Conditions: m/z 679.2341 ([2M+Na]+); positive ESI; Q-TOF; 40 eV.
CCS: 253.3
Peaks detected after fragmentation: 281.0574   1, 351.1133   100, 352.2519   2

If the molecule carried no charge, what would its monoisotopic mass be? 328.1223
What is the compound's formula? C18H17FN2O3
Resolved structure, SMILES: O=C(c1ccnc(OC2CCOC2)c1)N1CCc2c(F)cccc21
